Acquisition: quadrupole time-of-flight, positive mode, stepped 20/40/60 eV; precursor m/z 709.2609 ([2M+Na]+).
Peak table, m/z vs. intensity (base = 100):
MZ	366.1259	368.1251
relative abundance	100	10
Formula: C18H21N3O2S
